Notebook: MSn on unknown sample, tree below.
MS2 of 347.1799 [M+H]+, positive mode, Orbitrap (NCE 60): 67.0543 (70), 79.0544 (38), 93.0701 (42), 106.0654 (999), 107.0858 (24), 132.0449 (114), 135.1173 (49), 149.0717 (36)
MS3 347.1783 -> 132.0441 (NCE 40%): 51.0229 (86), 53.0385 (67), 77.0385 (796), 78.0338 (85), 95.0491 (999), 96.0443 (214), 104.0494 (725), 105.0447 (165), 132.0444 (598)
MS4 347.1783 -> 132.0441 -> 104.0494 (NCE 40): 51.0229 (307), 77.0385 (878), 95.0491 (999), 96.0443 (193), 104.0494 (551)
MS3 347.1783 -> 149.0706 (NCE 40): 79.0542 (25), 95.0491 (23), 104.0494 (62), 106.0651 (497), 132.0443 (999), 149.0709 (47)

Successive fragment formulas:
C19H27N2O2S+ -(C11H21NOS)-> C8H6NO+ -(CO)-> C7H6N+
C19H27N2O2S+ -(C11H18OS)-> C8H9N2O+
Deduce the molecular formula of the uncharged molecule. C19H26N2O2S. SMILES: C[S+]([O-])Cc1ccccc1NC(=O)NC1CC2CC1C1CCCC21.
